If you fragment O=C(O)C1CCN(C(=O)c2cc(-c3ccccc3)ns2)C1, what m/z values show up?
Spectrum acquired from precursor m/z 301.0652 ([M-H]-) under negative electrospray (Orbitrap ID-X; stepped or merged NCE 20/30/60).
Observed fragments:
strong (>30%): 56.980 160.022 [C9H6NS-] 301.065 [C15H13N2O3S-]
medium (5-30%): 257.075 [C14H13N2OS-]
